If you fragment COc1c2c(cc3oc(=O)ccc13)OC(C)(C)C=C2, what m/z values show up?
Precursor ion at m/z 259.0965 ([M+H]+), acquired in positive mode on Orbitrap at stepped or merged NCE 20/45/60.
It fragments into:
259.0964(1000) <C15H15O4+>
229.0500(600) <C13H9O4+>
227.0707(196) <C14H11O3+>
201.0548(100) <C12H9O3+>
213.0550(73) <C13H9O3+>
243.0656(47) <C14H11O4+>
244.0734(40) <C14H12O4+>
